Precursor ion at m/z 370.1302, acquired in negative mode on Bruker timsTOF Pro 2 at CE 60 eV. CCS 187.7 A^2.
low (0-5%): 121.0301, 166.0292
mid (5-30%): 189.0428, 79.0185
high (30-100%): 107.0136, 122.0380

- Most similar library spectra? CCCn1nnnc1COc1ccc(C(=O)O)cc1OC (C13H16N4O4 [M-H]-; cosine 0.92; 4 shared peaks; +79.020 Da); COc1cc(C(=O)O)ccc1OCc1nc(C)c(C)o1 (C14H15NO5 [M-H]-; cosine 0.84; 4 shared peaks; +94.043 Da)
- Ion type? [M-H]-
- Possible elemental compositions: C20H21NO6 (+1.6 ppm), C13H19ClFN9O (-2.8 ppm), C18H26FNO2S2 (-3.8 ppm); 81 CHNOPSFCl formulas within 10 ppm
- Molecular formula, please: C20H21NO6
- Any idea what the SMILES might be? COc1cc(C(=O)N2CCOCC2C(=O)O)ccc1OCc1ccccc1
